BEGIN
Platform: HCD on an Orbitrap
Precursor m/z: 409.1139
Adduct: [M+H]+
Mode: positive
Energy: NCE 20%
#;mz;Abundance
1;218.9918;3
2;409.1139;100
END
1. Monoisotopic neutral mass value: 408.1068
2. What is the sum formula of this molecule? C18H18F2N4O3S
3. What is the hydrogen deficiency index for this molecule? 11
4. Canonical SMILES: O=C(c1ccccc1S(=O)(=O)C(F)F)N1CC2CN(c3cnccn3)CC2C1
